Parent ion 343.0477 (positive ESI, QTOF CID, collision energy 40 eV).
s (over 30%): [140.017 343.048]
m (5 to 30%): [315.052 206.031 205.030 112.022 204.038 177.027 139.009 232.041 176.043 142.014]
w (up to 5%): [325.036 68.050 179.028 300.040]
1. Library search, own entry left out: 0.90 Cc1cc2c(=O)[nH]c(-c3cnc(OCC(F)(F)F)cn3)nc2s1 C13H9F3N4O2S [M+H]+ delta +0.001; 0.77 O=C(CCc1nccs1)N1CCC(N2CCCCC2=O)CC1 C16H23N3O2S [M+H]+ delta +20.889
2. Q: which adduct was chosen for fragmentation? [M+H]+
3. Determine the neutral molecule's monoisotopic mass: 342.0398
4. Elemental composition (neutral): C13H9F3N4O2S
5. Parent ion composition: C13H10F3N4O2S+
6. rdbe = 10
7. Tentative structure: Cc1csc2nc(-c3cnc(OCC(F)(F)F)cn3)[nH]c(=O)c12
